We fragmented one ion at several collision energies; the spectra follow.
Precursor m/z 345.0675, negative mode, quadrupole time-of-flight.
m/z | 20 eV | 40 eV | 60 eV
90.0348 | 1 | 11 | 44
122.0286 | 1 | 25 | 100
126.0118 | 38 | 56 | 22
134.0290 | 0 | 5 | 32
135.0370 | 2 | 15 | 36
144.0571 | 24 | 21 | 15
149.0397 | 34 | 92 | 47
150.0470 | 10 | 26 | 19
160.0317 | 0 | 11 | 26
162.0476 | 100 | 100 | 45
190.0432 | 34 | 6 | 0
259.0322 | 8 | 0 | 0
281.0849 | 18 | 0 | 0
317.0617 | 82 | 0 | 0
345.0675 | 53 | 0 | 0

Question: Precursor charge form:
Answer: [M-H]-
Question: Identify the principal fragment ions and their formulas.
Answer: 135.0370 C7H4FN2-, 126.0118 C6H5ClN-, 90.0348 C6H4N-
Question: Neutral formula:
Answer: C15H12ClFN6O
Question: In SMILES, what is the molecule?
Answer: O=C(CNc1cc(-n2cnnn2)ccc1F)Nc1ccccc1Cl
Question: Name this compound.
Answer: N-(2-chlorophenyl)-2-{[2-fluoro-5-(1H-1,2,3,4-tetrazol-1-yl)phenyl]amino}acetamide
